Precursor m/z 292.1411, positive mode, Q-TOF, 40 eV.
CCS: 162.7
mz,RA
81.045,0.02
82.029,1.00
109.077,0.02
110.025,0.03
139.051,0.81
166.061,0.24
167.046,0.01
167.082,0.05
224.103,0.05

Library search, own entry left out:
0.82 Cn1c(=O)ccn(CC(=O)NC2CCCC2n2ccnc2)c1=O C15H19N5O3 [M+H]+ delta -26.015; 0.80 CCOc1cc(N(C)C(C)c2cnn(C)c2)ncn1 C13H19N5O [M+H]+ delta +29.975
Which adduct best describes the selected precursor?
[M+H]+
Exact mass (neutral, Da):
291.1331
Possible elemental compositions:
C8H20F3N5OS (-0.8 ppm), C13H17N5O3 (+2.3 ppm), C10H21ClF3N3O (+4.5 ppm); 17 CHNOPSFCl formulas within 10 ppm
What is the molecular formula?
C13H17N5O3
Which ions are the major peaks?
166.061 C7H8N3O2+; 139.051 C6H7N2O2+; 82.029 C4H4NO+
What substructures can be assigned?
amide, pyrazole, pyrimidine
SMILES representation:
CC(Cn1cccn1)NC(=O)Cn1ccc(=O)n(C)c1=O
